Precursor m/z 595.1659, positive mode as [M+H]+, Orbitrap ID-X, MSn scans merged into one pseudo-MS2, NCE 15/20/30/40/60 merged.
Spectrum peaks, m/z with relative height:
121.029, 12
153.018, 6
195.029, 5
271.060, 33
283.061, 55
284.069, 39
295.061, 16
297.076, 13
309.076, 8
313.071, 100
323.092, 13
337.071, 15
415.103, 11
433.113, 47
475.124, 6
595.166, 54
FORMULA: C27H30O15
PRECURSOR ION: C27H31O15+
CLASS: Phenylpropanoids and polyketides > Flavonoids > Flavonoid glycosides
NP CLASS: Shikimates and Phenylpropanoids > Flavonoids > Flavones
SMILES: c1(=O)cc(-c2ccc(O)cc2)oc2c(C3OC(CO)C(O)C(O)C3OC3OC(CO)C(O)C(O)C3O)c(O)cc(O)c12
REPORTED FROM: Cannabis sativa, Trollius ledebouri, Adonis aleppica
